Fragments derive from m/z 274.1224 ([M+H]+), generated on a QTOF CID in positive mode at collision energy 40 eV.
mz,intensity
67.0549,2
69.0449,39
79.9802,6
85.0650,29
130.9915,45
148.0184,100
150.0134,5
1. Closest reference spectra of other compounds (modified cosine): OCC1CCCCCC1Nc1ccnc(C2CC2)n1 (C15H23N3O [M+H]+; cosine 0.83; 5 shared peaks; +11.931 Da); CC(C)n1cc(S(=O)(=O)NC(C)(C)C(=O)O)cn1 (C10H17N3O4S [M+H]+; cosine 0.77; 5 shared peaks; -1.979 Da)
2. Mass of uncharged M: 273.1147
3. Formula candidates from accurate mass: C19H15NO (-0.9 ppm), C11H19N3O3S (+1.5 ppm), C11H17ClFN5 (-1.9 ppm), C12H12FN7 (+4.8 ppm); 25 CHNOPSFCl formulas within 10 ppm
4. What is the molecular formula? C11H19N3O3S
5. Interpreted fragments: 130.9915 C3H3N2O2S+; 85.0650 C5H9O+; 79.9802 H2NO2S+; 69.0449 C3H5N2+
6. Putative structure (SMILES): C1COCC1(C)NS(=O)(=O)c1cnn(C(C)C)c1
